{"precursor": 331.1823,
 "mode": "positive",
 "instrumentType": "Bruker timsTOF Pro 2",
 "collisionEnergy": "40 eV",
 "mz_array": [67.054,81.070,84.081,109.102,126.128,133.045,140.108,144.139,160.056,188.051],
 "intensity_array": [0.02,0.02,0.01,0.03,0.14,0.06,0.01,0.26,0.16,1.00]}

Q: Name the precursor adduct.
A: [M+H]+
Q: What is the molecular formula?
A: C19H23FN2O2
Q: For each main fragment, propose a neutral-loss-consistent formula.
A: 188.051 C11H7FNO+; 160.056 C10H7FN+; 144.139 C8H18NO+; 126.128 C8H16N+
Q: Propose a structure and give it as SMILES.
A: CCCC1(CO)CCN(C(=O)c2c[nH]cc2-c2ccc(F)cc2)C1
